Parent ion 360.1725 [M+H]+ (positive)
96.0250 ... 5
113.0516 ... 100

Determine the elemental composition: C19H22FN3O3. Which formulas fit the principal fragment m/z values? 113.0516 C5H6FN2+, 96.0250 C5H3FN+. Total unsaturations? 10. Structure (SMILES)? c1(CNC(=O)Nc2ccncc2F)cccc(OC)c1OC1CCCC1. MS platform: Bruker timsTOF Pro 2. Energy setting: 60 eV. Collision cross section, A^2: 190.6.
